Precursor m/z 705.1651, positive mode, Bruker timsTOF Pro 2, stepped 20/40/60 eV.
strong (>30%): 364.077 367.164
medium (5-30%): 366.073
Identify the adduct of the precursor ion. [2M+Na]+. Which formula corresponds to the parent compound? C14H19N3O3S2. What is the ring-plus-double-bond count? 7.
